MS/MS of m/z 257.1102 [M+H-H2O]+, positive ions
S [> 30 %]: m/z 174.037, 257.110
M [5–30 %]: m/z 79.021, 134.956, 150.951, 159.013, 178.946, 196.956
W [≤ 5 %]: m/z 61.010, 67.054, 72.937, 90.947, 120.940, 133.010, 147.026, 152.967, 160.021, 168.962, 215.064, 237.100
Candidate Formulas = C13H20FO3P (+0.3 ppm), C15H18N2OS (-1.8 ppm), C9H17F3N2O4 (-2.0 ppm), C8H15FN8S (+3.8 ppm), C10H21F2O4P (-3.9 ppm); 13 CHNOPSFCl formulas within 5 ppm
Formula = C15H18N2OS
Fragments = 174.037 C10H8NS+; 159.013 C9H5NS+
Groups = amide; primary amine; benzene ring; thiophene
Smiles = CN(C(=O)c1cc2ccccc2s1)C(CN)C1CC1
Instrument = Orbitrap ID-X
Collision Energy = stepped or merged NCE 20/45/60
